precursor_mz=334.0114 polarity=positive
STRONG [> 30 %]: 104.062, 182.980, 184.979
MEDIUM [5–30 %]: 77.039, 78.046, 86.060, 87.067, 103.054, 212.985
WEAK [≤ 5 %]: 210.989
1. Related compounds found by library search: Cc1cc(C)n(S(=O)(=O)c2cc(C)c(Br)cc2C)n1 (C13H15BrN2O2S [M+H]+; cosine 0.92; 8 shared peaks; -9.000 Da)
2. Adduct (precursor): [M+H]+
3. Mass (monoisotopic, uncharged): 333.0034
4. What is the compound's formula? C12H16BrNO3S
5. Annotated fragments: 182.980 C8H8Br+, 104.062 C8H8+, 103.054 C8H7+, 87.067 C4H9NO+, 86.060 C4H8NO+, 77.039 C6H5+
6. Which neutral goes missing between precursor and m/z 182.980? C4H9NO3S
7. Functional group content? sulfonamide, benzene ring, morpholine, aryl bromide
8. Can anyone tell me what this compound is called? 4-(5-bromo-2,4-dimethylbenzenesulfonyl)morpholine
9. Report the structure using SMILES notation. Cc1cc(C)c(S(=O)(=O)N2CCOCC2)cc1Br
10. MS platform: Bruker timsTOF Pro 2
11. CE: 40 eV
12. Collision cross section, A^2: 161.9
